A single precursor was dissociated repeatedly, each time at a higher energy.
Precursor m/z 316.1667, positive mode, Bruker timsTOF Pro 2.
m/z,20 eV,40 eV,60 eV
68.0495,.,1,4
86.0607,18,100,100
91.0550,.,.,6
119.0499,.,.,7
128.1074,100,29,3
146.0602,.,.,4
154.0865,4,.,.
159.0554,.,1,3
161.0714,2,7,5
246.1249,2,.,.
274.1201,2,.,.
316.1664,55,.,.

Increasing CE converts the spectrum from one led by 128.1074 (C7H14NO+) to one led by 86.0607 (C4H8NO+).
Adduct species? [M+H]+. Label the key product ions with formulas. 128.1074 C7H14NO+; 86.0607 C4H8NO+. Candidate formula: C17H21N3O3. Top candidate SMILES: N1(C(C)C)CCOC(c2nc(-c3ccc4c(c3)CCO4)no2)C1.
